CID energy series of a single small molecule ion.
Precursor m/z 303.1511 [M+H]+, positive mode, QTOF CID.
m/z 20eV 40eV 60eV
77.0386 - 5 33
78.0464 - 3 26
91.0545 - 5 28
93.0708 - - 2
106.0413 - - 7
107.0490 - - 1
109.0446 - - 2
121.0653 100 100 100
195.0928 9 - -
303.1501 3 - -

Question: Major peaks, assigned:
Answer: 121.0653 C8H9O+, 91.0545 C7H7+, 78.0464 C6H6+, 77.0386 C6H5+
Question: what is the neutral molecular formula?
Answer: C17H19FN2O2
Question: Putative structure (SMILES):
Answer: COc1ccc(CN(C)C(=O)NCc2ccccc2F)cc1
